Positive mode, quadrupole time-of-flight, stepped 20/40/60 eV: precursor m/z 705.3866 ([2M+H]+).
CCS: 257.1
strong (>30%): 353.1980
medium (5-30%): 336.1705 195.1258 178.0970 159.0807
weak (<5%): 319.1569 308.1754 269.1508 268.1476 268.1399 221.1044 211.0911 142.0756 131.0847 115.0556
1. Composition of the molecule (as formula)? C20H24N4O2
2. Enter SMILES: CC1C(C(=O)N2CCC(c3nc(C(N)=O)c[nH]3)CC2)C1c1ccccc1
